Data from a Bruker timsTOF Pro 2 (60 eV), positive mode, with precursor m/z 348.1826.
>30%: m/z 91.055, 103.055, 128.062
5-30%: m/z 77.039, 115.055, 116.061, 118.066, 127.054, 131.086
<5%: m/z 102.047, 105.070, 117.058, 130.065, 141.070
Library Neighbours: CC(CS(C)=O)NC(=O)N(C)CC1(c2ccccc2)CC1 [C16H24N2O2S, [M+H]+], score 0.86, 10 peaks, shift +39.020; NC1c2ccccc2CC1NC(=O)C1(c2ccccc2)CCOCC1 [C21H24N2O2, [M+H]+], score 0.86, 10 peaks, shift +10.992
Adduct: [M+H]+
Neutral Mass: 347.1746
Candidate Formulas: C20H21N5O (+2.1 ppm), C12H28F2N3O4P (-9.3 ppm), C14H25F4NO4 (+9.7 ppm), C13H28ClF2N3O3 (-9.8 ppm); 40 CHNOPSFCl formulas within 10 ppm
Formula: C20H21N5O
Precursor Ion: C20H22N5O+
Fragments: 131.086 C10H11+, 128.062 C10H8+, 118.066 C8H8N+, 116.061 C9H8+, 115.055 C9H7+, 103.055 C8H7+, 91.055 C7H7+, 77.039 C6H5+
Rdbe: 13
Groups: amide, benzene ring
Smiles: c1ccc(C2(CNC(=O)Cn3nnc(-c4ccc(C)cc4)n3)CC2)cc1
